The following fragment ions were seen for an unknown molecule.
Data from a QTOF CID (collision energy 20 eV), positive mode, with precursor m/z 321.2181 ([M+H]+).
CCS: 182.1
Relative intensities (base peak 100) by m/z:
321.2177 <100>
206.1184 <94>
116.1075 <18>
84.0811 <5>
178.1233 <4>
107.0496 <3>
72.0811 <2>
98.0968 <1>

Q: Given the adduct [M+H]+, what is the neutral mass? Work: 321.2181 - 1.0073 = 320.2108 Da.
Against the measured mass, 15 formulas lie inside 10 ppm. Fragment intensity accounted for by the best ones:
C11H28N8OS +0.5 ppm, 20%
C18H28N2O3 +2.6 ppm, 100%
C13H29ClN6O +5.3 ppm, 95%
C11H25FN8O2 +7.4 ppm, 95%
Of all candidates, C18H28N2O3 explains the product ions best (+2.6 ppm, RDBE 6).
Product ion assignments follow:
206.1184 C12H16NO2+, loss of C6H13NO
178.1233 C11H16NO+, loss of C7H13NO2
116.1075 C6H14NO+, loss of C12H15NO2
84.0811 C5H10N+, loss of C13H19NO3
These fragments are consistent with N-[2-(2,6-dimethylmorpholin-4-yl)-2-methylpropyl]-2-phenoxyacetamide, C18H28N2O3 (O=C(COc1ccccc1)NCC(C)(C)N1CC(C)OC(C)C1).
Stereochemical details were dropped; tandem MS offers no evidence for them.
